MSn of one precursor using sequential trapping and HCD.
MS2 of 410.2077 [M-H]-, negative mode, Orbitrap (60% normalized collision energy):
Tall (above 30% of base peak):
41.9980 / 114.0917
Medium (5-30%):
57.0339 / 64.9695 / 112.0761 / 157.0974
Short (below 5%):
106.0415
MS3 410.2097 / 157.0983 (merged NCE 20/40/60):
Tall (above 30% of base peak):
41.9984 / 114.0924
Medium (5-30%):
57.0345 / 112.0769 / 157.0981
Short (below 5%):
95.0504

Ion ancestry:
C23H28N3O4-, minus C16H15NO2 gives C7H13N2O2-
{"formula": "C23H29N3O4", "smiles": "C1C(NC(=O)NCCc2ccc(OC)cc2)CCCC1OC(=O)Nc1ccccc1"}
